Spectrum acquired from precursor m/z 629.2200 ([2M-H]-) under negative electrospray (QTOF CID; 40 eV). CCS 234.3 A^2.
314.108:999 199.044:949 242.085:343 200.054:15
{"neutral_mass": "315.1140", "formula": "C14H21NO5S", "name": "2-(N-ethyl-4-methoxy-3,5-dimethylbenzenesulfonamido)propanoic acid", "smiles": "CCN(C(C)C(=O)O)S(=O)(=O)c1cc(C)c(OC)c(C)c1"}
